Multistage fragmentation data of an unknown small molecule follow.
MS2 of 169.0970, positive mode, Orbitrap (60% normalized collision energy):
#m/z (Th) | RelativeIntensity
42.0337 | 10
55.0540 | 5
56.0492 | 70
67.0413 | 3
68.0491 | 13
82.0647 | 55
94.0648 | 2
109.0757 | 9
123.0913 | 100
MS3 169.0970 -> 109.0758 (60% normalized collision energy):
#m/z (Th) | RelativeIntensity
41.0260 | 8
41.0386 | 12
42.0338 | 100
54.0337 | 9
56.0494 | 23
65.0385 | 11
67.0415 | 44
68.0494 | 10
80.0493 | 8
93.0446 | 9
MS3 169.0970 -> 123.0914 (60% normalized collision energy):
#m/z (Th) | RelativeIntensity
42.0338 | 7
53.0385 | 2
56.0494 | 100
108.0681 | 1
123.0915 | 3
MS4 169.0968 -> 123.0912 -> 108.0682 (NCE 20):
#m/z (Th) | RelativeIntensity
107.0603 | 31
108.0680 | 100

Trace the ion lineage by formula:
C8H13N2O2+ -(C2H4O2)-> C6H9N2+
C8H13N2O2+ -(CH2O2)-> C7H11N2+ -(CH3)-> C6H8N2+
Which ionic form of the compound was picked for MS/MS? [M+H]+
Elemental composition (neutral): C8H12N2O2
Structure, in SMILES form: Cc1nn(C)c(C)c1CC(=O)O
